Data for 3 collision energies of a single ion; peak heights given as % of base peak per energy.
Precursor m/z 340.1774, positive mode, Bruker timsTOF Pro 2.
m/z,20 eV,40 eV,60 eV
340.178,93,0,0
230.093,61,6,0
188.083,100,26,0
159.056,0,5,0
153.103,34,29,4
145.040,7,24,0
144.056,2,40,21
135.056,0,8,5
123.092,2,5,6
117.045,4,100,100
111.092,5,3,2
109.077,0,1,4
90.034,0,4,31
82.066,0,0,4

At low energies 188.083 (C10H10N3O+) dominates the spectrum; 117.045 (C7H5N2+) does so at high energies.
1. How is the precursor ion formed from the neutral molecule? [M+H]+
2. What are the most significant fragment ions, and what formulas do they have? 230.093 C12H12N3O2+, 188.083 C10H10N3O+, 153.103 C8H13N2O+, 145.040 C8H5N2O+, 144.056 C8H6N3+, 117.045 C7H5N2+, 90.034 C6H4N+
3. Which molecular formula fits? C18H21N5O2
4. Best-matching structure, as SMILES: Cc1nc(C(=O)N2CCOCC2c2c(C)nn(C)c2C)ccc1C#N
